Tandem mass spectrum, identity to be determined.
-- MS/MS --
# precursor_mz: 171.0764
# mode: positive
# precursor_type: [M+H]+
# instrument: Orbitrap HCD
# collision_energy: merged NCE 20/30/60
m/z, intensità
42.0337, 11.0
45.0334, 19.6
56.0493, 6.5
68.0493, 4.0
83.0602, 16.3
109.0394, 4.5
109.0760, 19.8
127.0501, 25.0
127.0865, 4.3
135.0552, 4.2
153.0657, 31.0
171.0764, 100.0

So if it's [M+H]+, the molecule itself is 171.0764 - 1.0073 = 170.0691 Da.
Candidates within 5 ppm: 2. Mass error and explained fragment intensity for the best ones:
C7H10N2O3 -0.1 ppm, 97%
C5H12F2N2S +1.2 ppm, 12%
Anyone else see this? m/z 153.0657 fits C7H9N2O2+ from C7H10N2O3 but nothing from C5H12F2N2S.
Consensus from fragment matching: C7H10N2O3 (-0.1 ppm error, RDBE 4).
Identify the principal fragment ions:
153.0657 C7H9N2O2+, loss of water (H2O)
127.0865 C6H11N2O+, loss of carbon dioxide (CO2)
127.0501 C5H7N2O2+, loss of C2H4O
109.0760 C6H9N2+, loss of CH2O3
109.0394 C5H5N2O+, loss of C2H6O2
83.0602 C4H7N2+, loss of C3H4O3
45.0334 C2H5O+, loss of C5H6N2O2
What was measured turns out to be O=C(O)c1cnn(CCO)c1C, i.e. C7H10N2O3.
